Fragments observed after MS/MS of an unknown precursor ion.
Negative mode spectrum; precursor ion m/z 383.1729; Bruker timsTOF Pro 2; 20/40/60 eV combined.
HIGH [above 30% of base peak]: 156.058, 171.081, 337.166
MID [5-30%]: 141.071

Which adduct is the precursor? [M+HCOO]-
Can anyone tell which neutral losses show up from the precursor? CH2O2 (formic acid from the adduct) to 337.166
State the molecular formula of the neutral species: C19H22N4O2
2D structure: c1cc(OC)cc2c(CC(=O)NC(C)CCn3cncn3)cccc12
